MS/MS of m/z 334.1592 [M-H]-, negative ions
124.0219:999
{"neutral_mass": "335.1667", "candidate_formulas": "C17H25N3O2S (-0.8 ppm), C14H23F2N3O4 (+2.4 ppm), C25H21N (-2.8 ppm), C14H26FN3O3S (-4.2 ppm); 17 CHNOPSFCl formulas within 5 ppm", "formula": "C17H25N3O2S", "smiles": "CCN(CC)CCNC(=O)CC1CSc2ccccc2NC1=O", "instrument": "Orbitrap ID-X", "collision_energy": "merged NCE 15/20/60"}
